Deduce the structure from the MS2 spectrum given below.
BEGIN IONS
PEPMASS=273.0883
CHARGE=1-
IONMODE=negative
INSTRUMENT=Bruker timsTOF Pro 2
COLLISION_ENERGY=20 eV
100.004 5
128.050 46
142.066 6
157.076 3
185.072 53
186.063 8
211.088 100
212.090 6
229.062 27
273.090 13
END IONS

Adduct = [M-H]-
Neutral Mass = 274.0954
Precursor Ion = C14H13N2O4-
Fragments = 229.062 C12H9N2O3-, 211.088 C13H11N2O-, 185.072 C11H9N2O-, 128.050 C9H6N-, 100.004 C3H2NO3-
Formula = C14H14N2O4
Smiles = CC(O)C(NC(=O)c1cccc2cccnc12)C(=O)O
